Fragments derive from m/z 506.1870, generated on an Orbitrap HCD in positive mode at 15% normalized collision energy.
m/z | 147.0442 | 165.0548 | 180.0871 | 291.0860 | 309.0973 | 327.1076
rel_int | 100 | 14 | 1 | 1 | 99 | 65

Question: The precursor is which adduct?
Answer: [M+NH4]+
Question: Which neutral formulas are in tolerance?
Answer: C21H28O13 (+0.4 ppm), C19H30F2O10S (+0.8 ppm), C20H32ClF3N2O2S2 (-2.9 ppm), C21H31Cl2N4O3P (+4.3 ppm); 200 CHNOPSFCl formulas within 5 ppm
Question: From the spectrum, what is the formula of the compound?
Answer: C21H28O13
Question: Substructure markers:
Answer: 147.0442 = coumaroyl acylium
Question: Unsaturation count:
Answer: 8
Question: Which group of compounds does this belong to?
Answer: Phenylpropanoids and polyketides > Cinnamic acids and derivatives > Hydroxycinnamic acids and derivatives
Question: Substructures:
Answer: ester, phenol, alcohol, glycoside, benzene ring
Question: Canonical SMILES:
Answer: O=C(C=Cc1ccc(O)cc1)OCC1OC(OC2(CO)OC(CO)C(O)C2O)C(O)C(O)C1O
